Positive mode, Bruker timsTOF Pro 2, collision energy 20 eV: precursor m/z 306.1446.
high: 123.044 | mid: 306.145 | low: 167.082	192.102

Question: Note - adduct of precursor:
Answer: [M+H]+
Question: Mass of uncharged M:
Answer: 305.1376
Question: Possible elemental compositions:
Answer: C15H19N3O4 (-0.8 ppm), C10H19F4N3O3 (+3.5 ppm), C14H22F2NO2P (+5.6 ppm); 27 CHNOPSFCl formulas within 10 ppm
Question: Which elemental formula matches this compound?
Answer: C15H19N3O4
Question: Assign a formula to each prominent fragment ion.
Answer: 167.082 C8H11N2O2+; 123.044 C7H7O2+
Question: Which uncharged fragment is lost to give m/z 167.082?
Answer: C7H9NO2
Question: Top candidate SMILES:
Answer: c1cc(C(=O)NC2COCC2Oc2cnn(C)c2)c(CC)o1
